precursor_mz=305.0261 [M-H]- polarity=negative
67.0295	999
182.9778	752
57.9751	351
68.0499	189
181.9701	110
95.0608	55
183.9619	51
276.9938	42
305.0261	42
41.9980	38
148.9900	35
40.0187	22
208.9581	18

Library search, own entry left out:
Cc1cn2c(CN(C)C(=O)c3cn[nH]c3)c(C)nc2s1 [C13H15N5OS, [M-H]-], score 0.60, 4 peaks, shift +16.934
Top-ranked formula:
C13H11ClN4OS
Calc. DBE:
10
Canonical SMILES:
CCn1nccc1C(=O)Nc1nc2c(Cl)cccc2s1
Instrument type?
Orbitrap ID-X
Collision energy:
NCE 60%
